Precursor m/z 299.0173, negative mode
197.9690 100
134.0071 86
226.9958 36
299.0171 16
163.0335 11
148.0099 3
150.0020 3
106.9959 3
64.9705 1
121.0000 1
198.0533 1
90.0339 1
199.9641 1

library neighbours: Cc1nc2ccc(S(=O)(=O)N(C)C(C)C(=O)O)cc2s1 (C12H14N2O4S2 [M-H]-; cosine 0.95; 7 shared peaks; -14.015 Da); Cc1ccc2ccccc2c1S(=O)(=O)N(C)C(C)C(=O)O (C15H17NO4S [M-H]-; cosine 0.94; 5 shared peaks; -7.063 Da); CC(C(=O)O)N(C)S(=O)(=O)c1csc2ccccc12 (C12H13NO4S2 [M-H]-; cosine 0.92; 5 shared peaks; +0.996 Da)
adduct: [M-H]-
formula: C11H12N2O4S2
rdbe: 7
smiles: CC(C(=O)O)N(C)S(=O)(=O)c1ccc2ncsc2c1
instrument: Bruker timsTOF Pro 2
collision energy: stepped 20/40/60 eV
ccs: 163.7
